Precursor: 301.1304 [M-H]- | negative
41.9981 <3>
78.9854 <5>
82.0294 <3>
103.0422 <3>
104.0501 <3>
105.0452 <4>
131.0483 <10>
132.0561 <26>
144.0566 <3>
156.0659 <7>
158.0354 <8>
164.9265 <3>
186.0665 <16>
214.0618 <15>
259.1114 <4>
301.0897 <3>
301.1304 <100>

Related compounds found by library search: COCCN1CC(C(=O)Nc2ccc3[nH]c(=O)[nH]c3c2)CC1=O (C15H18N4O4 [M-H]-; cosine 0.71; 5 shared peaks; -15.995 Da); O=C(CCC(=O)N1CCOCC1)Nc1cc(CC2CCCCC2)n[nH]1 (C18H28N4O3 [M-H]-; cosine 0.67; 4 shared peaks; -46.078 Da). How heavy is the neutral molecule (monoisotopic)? 302.1379. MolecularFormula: C15H18N4O3. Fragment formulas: 214.0618 C11H8N3O2-; 186.0665 C10H8N3O-; 158.0354 C8H4N3O-; 156.0659 C7H10NO3-; 132.0561 C7H6N3-; 131.0483 C7H5N3-; 105.0452 C6H5N2-; 82.0294 C4H4NO-. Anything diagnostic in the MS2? 41.9981 = cyanate. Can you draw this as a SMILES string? COCCN1CC(C(=O)Nc2ccc3[nH]ncc3c2)CC1=O. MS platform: Orbitrap ID-X. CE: stepped or merged NCE 20/45/60.
